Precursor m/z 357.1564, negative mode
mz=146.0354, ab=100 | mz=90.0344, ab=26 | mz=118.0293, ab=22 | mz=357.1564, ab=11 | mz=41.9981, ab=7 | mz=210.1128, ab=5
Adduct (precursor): [M-H]-
Give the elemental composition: C18H22N4O4
Which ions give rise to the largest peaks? 210.1128 C11H16NO3-, 146.0354 C7H4N3O-, 90.0344 C6H4N-, 41.9981 CNO-
Characteristic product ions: 41.9981 = cyanate
Structure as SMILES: O=C(O)CCC1CCCN(C(=O)CCn2nnc3ccccc3c2=O)C1
Instrument: Orbitrap ID-X
Energy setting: merged NCE 15/20/60
